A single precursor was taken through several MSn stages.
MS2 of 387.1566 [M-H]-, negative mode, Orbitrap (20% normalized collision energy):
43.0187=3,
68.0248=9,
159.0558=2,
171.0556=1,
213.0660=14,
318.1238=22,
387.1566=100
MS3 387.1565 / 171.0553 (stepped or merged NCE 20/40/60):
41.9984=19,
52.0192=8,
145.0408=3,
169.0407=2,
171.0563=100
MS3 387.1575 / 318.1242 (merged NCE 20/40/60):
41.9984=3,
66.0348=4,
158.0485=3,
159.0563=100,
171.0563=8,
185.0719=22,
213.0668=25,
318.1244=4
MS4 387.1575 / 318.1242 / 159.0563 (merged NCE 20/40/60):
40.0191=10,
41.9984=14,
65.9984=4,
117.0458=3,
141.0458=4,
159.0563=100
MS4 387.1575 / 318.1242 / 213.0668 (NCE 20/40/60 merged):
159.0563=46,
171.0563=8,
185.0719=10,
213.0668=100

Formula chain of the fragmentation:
C21H19N6O2-, minus C2H3N3 gives C19H16N3O2-, minus C10H9NO gives C9H7N2O-
C21H19N6O2-, minus C2H3N3 gives C19H16N3O2-, minus C7H7N gives C12H9N2O2-
Question: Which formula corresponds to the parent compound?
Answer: C21H20N6O2
Question: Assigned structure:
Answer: n1c(CCCC(=O)Nc2ccc(Cn3cncn3)cc2)[nH]c2ccccc2c1=O
